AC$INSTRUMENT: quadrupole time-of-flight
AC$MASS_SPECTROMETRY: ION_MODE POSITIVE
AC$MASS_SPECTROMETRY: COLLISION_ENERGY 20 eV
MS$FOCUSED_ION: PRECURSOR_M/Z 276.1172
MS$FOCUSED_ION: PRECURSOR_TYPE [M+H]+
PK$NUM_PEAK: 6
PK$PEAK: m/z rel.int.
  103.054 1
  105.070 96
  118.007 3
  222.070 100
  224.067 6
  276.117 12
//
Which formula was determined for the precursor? C14H18N3OS+
Fragment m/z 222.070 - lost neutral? C4H6
Which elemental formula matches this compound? C14H17N3OS
Determine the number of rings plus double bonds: 8
Propose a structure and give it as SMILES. CC=CCSc1n[nH]c(=O)n1CCc1ccccc1
